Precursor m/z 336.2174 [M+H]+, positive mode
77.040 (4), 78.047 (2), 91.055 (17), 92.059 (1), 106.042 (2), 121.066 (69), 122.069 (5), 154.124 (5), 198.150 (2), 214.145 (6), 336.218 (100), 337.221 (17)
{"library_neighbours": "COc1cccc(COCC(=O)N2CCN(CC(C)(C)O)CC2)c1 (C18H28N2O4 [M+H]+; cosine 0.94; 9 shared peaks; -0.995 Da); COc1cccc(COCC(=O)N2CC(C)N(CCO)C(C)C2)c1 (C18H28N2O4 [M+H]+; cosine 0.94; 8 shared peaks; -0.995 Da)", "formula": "C19H29NO4", "diagnostic_ions": "91.055 = benzyl/tropylium, 77.040 = phenyl", "smiles": "COc1cccc(COCC(O)CN2CCOC3CCCCC32)c1", "name": "1-[(3-methoxyphenyl)methoxy]-3-(octahydro-2H-1,4-benzoxazin-4-yl)propan-2-ol", "instrument": "Bruker timsTOF Pro 2", "collision_energy": "stepped 20/40/60 eV", "ccs": "173.4"}
